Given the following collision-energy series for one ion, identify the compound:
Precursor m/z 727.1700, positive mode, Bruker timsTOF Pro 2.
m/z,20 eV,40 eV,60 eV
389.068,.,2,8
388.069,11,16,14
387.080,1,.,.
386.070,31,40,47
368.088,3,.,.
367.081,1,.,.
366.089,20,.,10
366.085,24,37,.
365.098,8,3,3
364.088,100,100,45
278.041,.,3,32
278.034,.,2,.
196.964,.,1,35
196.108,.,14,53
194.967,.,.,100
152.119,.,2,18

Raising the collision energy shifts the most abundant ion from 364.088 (C17H19ClN3O2S+) to 194.967 (C9H4ClOS+).
Ion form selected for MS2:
[2M+H]+
Top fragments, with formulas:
364.088 C17H19ClN3O2S+, 196.108 C9H14N3O2+, 194.967 C9H4ClOS+, 152.119 C8H14N3+
Formula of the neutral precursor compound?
C17H18ClN3O2S
Candidate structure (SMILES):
O=C(c1cc2c(Cl)cccc2s1)N1CCCC(N2CCNC2=O)C1
